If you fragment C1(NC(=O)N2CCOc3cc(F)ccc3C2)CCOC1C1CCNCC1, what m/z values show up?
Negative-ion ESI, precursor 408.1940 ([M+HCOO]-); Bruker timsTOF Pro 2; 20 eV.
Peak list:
high, > 30 %: 166.067 [C9H9FNO-] / 362.189 [C19H25FN3O3-]
mid, 5–30 %: 238.156 [C12H20N3O2-]
low, ≤ 5 %: 340.097 / 408.193
